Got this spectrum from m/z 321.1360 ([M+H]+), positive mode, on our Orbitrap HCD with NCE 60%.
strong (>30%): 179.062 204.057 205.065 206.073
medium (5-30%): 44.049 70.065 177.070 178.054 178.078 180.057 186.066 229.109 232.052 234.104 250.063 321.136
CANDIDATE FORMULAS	C15H17FN4O3 (+0.8 ppm), C14H24O6S (-2.0 ppm), C10H20F4N4OS (-2.1 ppm); 26 CHNOPSFCl formulas within 5 ppm
FORMULA	C15H17FN4O3
CLASS	Diazanaphthalenes / Naphthyridines
SMILES	CCn1cc(C(=O)O)c(=O)c2cc(F)c(N3CCNCC3)nc21
NAME	enoxacin
